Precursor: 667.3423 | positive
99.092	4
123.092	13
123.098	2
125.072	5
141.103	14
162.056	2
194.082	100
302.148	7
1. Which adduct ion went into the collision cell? [2M+H]+
2. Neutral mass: 333.1689
3. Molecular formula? C17H23N3O4
4. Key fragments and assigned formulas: 302.148 C16H20N3O3+; 194.082 C10H12NO3+; 141.103 C7H13N2O+; 125.072 C6H9N2O+; 123.092 C7H11N2+; 99.092 C5H11N2+
5. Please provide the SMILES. CCc1[nH]c(C(=O)N2C3CCC2CC(=O)NC3)c(C)c1C(=O)OC
6. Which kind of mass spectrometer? Bruker timsTOF Pro 2
7. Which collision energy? 60 eV
8. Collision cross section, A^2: 236.7
